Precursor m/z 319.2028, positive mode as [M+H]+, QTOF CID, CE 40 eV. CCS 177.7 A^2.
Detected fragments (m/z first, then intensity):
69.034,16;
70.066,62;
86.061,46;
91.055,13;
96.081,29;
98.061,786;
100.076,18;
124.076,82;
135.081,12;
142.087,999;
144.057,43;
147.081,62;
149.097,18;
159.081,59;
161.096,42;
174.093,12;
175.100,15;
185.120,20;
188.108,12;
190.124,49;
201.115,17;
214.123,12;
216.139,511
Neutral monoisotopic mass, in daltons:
318.1943
Label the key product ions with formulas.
216.139 C14H18NO+, 142.087 C7H12NO2+, 98.061 C5H8NO+
Key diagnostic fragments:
70.066 = pyrrolinium (proline/pyrrolidine immonium)
Anyone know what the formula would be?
C18H26N2O3
Degree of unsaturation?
7
Propose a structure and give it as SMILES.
COc1ccc2c(c1)CCN(CC(O)CN1CCCC1=O)CC2
